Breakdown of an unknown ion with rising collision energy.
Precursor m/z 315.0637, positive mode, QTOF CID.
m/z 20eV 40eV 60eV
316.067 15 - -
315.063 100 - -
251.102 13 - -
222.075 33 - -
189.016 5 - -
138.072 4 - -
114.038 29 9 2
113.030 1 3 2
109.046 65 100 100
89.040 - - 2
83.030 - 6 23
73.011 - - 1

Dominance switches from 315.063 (C13H16FN2O2S2+) to 109.046 (C7H6F+) across the collision energy range.
- Ion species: [M+H]+
- Which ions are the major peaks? 109.046 C7H6F+
- Which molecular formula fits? C13H15FN2O2S2
- Proposed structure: Cc1cnc(CCNS(=O)(=O)Cc2cccc(F)c2)s1
- Structure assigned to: 1-(3-fluorophenyl)-N-[2-(5-methyl-1,3-thiazol-2-yl)ethyl]methanesulfonamide
